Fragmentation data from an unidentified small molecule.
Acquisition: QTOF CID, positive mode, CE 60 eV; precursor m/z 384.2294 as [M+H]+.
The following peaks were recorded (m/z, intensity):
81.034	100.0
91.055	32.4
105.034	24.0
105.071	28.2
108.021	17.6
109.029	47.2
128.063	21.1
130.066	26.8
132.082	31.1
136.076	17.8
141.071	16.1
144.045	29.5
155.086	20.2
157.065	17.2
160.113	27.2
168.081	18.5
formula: C22H29N3O3
smiles: N1CCCN(C(=O)c2ccc(CN(CC)CC)o2)C(Cc2ccccc2)C1=O
